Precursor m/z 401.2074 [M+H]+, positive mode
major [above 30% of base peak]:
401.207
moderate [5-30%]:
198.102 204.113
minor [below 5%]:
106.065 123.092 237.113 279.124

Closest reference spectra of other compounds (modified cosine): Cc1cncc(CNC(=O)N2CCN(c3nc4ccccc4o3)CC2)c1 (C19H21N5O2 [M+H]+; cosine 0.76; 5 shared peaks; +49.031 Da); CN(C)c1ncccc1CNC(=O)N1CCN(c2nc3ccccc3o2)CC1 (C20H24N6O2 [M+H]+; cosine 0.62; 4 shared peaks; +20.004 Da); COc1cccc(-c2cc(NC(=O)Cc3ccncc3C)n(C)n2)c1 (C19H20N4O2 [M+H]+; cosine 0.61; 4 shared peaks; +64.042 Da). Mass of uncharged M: 400.2012. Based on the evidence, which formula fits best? C23H24N6O. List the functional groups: amide, benzene ring, pyridine, imidazole. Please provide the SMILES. Cc1ccc(-c2nc3cnccn3c2NCCC(=O)NC(C)c2ccccn2)cc1. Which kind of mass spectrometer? Orbitrap ID-X. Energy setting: NCE 20%.
